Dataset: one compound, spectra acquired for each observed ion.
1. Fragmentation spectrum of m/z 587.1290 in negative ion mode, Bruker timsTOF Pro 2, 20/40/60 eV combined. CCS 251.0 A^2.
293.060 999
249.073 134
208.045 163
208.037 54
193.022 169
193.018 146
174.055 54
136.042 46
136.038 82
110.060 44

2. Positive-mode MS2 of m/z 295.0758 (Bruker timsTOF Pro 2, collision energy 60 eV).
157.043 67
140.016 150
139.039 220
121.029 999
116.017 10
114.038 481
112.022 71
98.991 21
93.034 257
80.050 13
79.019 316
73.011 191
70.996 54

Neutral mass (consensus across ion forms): 294.0681 from 587.1290 as [2M-H]-, 294.0685 from 295.0758 as [M+H]+
1. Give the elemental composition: C13H14N2O4S
2. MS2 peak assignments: from the [2M-H]- precursor, 293.060 C13H13N2O4S-; 136.042 C7H6NO2-; 110.060 C6H8NO-
3. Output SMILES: Cc1nc(C)c(C(=O)NCc2cc(C(=O)O)c(C)o2)s1
